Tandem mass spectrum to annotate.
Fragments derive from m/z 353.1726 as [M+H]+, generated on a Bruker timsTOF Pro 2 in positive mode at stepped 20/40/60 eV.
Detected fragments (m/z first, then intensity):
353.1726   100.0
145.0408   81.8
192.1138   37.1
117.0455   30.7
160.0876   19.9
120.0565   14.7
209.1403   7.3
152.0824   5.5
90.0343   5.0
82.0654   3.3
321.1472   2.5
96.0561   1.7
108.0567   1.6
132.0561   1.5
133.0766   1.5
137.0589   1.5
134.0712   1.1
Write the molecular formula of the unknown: C18H20N6O2. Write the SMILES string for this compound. COC1CC(CNC(=O)c2cccc3[nH]cnc23)N(c2ccncn2)C1. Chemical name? N-{[(2R,4R)-4-methoxy-1-(pyrimidin-4-yl)pyrrolidin-2-yl]methyl}-1H-1,3-benzodiazole-4-carboxamide.
